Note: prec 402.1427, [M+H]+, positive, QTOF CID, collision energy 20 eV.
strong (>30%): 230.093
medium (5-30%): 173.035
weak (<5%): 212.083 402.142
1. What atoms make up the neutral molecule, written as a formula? C21H18F3N3O2
2. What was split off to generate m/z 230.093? C9H7F3
3. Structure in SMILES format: CC(c1cccc(C(F)(F)F)c1)N(C(=O)c1n[nH]c2ccccc2c1=O)C1CC1
